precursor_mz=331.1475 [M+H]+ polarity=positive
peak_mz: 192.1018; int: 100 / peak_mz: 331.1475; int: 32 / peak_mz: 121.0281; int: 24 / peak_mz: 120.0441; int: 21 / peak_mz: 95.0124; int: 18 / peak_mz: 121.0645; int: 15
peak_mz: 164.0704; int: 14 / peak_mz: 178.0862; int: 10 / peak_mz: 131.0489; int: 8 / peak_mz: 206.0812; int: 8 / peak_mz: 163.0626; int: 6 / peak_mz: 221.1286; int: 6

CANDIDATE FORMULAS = C18H22N2O2S (+0.1 ppm), C10H24ClFN6OS (-0.8 ppm), C17H24ClFO3 (+1.3 ppm), C13H25F2O5P (-1.6 ppm); 30 CHNOPSFCl formulas within 5 ppm
FORMULA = C18H22N2O2S
FRAGMENTS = 192.1018 C11H14NO2+; 164.0704 C9H10NO2+; 121.0645 C8H9O+; 121.0281 C7H5O2+; 120.0441 C7H6NO+
SMILES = CCOc1ccccc1C(=O)NCCN1CCc2sccc2C1
INSTRUMENT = Orbitrap ID-X
COLLISION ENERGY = merged NCE 20/30/60
